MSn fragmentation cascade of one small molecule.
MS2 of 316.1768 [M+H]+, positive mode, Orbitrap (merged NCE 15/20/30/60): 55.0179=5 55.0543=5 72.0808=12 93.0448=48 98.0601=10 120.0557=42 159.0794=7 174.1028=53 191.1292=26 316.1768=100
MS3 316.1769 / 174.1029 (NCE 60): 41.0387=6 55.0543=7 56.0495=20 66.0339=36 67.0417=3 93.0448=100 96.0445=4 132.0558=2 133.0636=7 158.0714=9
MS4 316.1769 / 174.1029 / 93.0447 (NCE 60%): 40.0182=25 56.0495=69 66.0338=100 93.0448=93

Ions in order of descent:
C16H22N5O2+, minus C6H10N2O2 gives C10H12N3+, minus C5H7N gives C5H5N2+
Formula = C16H21N5O2
Smiles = CC(C)C(NC(=O)C1CCCC(=O)N1)c1nnc2ccccn12
